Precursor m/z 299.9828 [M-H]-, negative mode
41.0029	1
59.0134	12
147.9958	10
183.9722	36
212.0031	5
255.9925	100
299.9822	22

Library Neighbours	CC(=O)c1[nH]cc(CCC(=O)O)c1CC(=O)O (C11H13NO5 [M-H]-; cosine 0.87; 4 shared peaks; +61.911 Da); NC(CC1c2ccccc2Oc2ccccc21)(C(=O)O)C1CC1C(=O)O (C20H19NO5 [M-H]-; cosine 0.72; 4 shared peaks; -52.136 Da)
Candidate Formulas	C10H5ClFN3O5 (-0.3 ppm), C12H9Cl2NO4 (-2.6 ppm), C6H3F4N5O3S (+2.7 ppm), C12H4FN5S2 (+2.9 ppm); 25 CHNOPSFCl formulas within 5 ppm
Formula	C12H9Cl2NO4
Fragments	255.9925 C11H8Cl2NO2-, 212.0031 C10H8Cl2N-, 183.9722 C8H4Cl2N-, 147.9958 C8H3ClN-, 59.0134 C2H3O2-
Diagnostic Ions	59.0134 = acetate or sugar cross-ring ion
Class	Indolecarboxylic acids and derivatives
Smiles	O=C(O)CCc1c(C(=O)O)[nH]c2cc(Cl)cc(Cl)c12
Instrument	Orbitrap ID-X
Collision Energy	stepped or merged NCE 15/20/60
